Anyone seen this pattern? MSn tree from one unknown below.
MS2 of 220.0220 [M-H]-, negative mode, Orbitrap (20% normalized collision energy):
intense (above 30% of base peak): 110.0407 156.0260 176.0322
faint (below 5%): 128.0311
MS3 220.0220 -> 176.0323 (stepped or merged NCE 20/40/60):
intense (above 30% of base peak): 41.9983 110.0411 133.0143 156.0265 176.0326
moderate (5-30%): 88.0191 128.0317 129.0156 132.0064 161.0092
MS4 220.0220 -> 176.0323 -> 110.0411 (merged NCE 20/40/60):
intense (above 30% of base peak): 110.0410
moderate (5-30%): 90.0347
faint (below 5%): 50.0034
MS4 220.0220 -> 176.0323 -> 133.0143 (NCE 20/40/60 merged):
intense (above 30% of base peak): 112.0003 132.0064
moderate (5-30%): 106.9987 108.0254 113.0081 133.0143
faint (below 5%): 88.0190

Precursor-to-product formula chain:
C8H5F3NO3- -(CO2)-> C7H5F3NO- -(C2H3O)-> C5H2F3N-
1. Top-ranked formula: C8H6F3NO3
2. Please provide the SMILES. O=C(O)Cn1cc(C(F)(F)F)ccc1=O
